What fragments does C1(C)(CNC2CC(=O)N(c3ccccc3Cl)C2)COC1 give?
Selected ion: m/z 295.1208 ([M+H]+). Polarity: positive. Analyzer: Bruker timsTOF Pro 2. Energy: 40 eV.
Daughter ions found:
m/z, height, Ion
96.081, 20.6, C6H10N+
102.091, 13.3, C5H12NO+
108.081, 25.4, C7H10N+
114.092, 100.0, C6H12NO+
117.058, 27.2, C8H7N+
126.093, 23.4, C7H12NO+
127.101, 17.0, C7H13NO+
130.065, 27.5, C9H8N+
131.073, 20.4, C9H9N+
138.011, 37.0, C7H5ClN+
140.027, 41.3, C7H7ClN+
145.077, 26.0, C9H9N2+
146.085, 19.6, 
152.027, 55.9, C8H7ClN+
154.043, 57.6, C8H9ClN+
166.042, 19.8, C9H9ClN+
194.038, 65.2, C10H9ClNO+
196.052, 36.1, C10H11ClNO+
253.111, 58.2, C13H18ClN2O+
